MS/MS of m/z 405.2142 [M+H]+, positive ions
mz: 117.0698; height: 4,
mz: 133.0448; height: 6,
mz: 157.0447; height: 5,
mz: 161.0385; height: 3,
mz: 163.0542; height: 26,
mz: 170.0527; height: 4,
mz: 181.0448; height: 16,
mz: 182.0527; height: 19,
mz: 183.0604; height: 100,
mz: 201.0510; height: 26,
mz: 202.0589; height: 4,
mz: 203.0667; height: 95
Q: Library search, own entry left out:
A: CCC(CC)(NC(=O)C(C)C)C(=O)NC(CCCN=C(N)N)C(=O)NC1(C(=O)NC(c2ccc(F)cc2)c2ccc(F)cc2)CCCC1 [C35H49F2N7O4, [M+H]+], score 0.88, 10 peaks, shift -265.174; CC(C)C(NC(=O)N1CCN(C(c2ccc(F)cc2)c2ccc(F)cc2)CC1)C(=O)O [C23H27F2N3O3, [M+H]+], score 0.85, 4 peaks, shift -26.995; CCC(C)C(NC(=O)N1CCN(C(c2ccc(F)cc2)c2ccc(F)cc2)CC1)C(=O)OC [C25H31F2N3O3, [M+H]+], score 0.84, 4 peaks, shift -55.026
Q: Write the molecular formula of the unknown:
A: C26H26F2N2
Q: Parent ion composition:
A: C26H27F2N2+
Q: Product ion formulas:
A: 203.0667 C13H9F2+; 201.0510 C13H7F2+; 183.0604 C13H8F+
Q: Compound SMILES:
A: Fc1ccc(C(c2ccc(F)cc2)N2CCN(CC=Cc3ccccc3)CC2)cc1
Q: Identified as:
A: flunarizine
Q: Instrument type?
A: Orbitrap ID-X, MSn scans merged into one pseudo-MS2
Q: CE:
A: stepped or merged NCE 15/20/40/60
